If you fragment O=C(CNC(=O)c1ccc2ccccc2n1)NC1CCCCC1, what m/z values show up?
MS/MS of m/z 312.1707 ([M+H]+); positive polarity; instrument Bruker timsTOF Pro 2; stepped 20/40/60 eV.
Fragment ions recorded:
abundant: 213.066	185.072	128.051. less abundant: 312.172	156.045	100.113. low abundance: 146.061	101.039.
CCS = 183.8
